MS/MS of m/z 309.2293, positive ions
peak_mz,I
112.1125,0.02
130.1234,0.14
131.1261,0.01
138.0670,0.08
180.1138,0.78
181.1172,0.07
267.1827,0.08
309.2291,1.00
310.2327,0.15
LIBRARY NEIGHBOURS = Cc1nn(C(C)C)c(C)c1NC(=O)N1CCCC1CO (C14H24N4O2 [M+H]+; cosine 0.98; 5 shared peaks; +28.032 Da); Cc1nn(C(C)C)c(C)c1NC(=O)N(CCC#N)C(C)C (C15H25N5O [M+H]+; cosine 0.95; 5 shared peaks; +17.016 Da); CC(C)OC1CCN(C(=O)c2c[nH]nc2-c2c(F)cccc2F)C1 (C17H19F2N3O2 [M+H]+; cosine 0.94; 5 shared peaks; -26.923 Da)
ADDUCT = [M+H]+
FORMULA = C16H28N4O2
RDBE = 5
NAME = N-[3,5-dimethyl-1-(propan-2-yl)-1H-pyrazol-4-yl]-4-(1-hydroxyethyl)piperidine-1-carboxamide
SMILES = Cc1nn(C(C)C)c(C)c1NC(=O)N1CCC(C(C)O)CC1
INSTRUMENT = Bruker timsTOF Pro 2
COLLISION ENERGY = 20 eV
CCS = 182.3
